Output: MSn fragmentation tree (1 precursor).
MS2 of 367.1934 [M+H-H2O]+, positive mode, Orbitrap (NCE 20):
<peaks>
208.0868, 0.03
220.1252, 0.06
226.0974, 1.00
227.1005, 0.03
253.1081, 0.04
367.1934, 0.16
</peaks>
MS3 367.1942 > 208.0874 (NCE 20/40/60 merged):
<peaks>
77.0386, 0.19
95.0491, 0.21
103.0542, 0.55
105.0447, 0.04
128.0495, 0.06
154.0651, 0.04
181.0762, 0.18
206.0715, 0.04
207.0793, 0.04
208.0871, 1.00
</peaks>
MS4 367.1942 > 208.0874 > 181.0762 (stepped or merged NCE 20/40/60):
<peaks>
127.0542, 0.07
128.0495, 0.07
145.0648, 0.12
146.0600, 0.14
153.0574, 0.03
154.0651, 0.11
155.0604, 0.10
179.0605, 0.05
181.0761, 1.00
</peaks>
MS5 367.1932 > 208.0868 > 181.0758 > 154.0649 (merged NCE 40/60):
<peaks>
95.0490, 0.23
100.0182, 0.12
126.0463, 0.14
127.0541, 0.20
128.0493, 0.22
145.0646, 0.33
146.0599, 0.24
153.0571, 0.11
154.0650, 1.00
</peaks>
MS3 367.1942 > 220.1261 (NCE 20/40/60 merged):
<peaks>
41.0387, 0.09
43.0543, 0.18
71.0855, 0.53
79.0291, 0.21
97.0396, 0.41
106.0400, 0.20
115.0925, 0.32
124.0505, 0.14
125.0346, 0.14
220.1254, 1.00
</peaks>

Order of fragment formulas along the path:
C19H24BN4O3+ -(C6H14BNO3)-> C13H10N3+ -(CHN)-> C12H9N2+ -(CHN)-> C11H8N+
Q: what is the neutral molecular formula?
C19H25BN4O4
Can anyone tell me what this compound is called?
Bortezomib
Structural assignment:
CC(C)CC(NC(=O)C(Cc1ccccc1)NC(=O)c1cnccn1)B(O)O
